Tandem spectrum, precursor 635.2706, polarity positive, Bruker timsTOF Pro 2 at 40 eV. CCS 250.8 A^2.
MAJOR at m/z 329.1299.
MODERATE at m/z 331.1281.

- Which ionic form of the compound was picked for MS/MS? [2M+Na]+
- What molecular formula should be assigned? C16H22N2O2S
